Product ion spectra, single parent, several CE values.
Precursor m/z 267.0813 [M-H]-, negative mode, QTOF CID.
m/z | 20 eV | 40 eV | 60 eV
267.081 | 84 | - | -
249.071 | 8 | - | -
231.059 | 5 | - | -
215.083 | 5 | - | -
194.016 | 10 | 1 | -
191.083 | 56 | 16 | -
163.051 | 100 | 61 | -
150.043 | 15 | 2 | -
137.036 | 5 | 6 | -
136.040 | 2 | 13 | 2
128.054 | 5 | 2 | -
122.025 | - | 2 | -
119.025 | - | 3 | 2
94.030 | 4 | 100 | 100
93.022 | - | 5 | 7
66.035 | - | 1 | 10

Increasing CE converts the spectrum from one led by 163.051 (C8H7N2O2-) to one led by 94.030 (C5H4NO-).
FORMULA	C12H16N2O3S
SMILES	CC1CN(C(=O)c2ncccc2O)CCS(=O)C1
NAME	4-(3-hydroxypyridine-2-carbonyl)-6-methyl-1lambda4,4-thiazepan-1-one
